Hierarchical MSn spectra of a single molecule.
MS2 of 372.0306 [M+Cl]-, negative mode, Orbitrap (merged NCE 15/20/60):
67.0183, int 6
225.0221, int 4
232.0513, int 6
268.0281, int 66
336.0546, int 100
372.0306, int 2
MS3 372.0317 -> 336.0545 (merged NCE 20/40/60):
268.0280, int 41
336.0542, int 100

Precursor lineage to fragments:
C18H12Cl2N3O2- -(ClH)-> C18H11ClN3O2-
Which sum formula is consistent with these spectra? C18H12ClN3O2
Top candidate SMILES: O=C(Nc1ccc(Cl)c(-c2nc3ccccc3[nH]2)c1)c1ccco1
